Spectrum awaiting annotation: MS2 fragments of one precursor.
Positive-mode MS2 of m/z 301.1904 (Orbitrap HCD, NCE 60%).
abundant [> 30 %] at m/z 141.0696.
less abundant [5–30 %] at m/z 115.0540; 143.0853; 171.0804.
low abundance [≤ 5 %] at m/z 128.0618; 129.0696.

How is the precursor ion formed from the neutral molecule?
[M+H]+
Formula:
C18H24N2O2
Structure, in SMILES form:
COc1ccc2ccccc2c1CNCCN1CCOCC1
